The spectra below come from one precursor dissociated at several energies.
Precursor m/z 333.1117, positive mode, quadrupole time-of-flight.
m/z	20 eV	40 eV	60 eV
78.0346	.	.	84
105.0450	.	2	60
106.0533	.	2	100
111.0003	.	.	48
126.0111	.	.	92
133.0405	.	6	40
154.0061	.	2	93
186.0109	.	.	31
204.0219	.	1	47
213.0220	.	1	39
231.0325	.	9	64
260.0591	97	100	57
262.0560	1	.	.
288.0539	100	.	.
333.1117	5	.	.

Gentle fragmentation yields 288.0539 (C14H11ClN3O2+) as the main ion, while stronger fragmentation makes 106.0533 (C6H6N2+) the main ion.
ADDUCT	[M+H]+
FORMULA	C16H17ClN4O2
SMILES	CCNC(=O)CNc1ccc(C(=O)Nc2cccc(Cl)c2)cn1
NAME	N-(3-chlorophenyl)-6-{[(ethylcarbamoyl)methyl]amino}pyridine-3-carboxamide
